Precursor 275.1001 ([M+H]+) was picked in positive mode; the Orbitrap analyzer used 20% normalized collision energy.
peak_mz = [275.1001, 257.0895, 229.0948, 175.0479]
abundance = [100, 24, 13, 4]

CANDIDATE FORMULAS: C12H13F3N2O2 (-0.3 ppm), C7H14ClF3N6 (+2.8 ppm), C14H17ClF2O (-2.8 ppm); 15 CHNOPSFCl formulas within 5 ppm
FORMULA: C12H13F3N2O2
FRAGMENTS: 257.0895 C12H12F3N2O+, 229.0948 C11H12F3N2+, 175.0479 C7H6F3N2+
SMILES: c1cc(N2CCC(C(=O)O)CC2)ncc1C(F)(F)F
